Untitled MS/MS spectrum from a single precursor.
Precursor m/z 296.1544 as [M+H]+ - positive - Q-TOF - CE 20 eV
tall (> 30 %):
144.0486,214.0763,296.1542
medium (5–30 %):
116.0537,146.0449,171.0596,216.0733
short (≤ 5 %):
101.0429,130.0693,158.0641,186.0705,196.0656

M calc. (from [M+H]+): 296.1544 - 1.0073 = 295.1471 Da
Tolerance 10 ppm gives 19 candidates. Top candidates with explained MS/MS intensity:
C13H21N5OS +1.5 ppm, 98%
C10H19F2N5O3 +5.2 ppm, 88%
C12H25NO5S +6.0 ppm, 94%
The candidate C13H21N5OS wins on explained fragment intensity; error +1.5 ppm, RDBE 6.
Consistent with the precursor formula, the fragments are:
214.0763 C7H12N5OS+, loss of C6H10
144.0486 C6H10NOS+, loss of C7H12N4
116.0537 C5H10NS+, loss of C8H12N4O
101.0429 C5H9S+, loss of C8H13N5O
We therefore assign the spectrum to O=C1NCCCCC1Sc1nnnn1C1CCCCC1, a compound of formula C13H21N5OS.
